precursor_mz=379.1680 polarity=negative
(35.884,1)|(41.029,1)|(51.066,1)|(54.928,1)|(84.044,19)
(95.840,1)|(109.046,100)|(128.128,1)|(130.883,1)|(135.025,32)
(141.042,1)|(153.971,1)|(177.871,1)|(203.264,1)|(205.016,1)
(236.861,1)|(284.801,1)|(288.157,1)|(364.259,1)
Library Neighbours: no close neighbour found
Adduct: [M+HCOO]-
Formula: C18H23FN2O3
Name: (2R,3S)-2-{1-[2-(2-fluorophenyl)acetyl]piperidin-4-yl}oxolane-3-carboxamide
Smiles: NC(=O)C1CCOC1C1CCN(C(=O)Cc2ccccc2F)CC1
Instrument: Bruker timsTOF Pro 2
Collision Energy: 60 eV
Ccs: 190.0
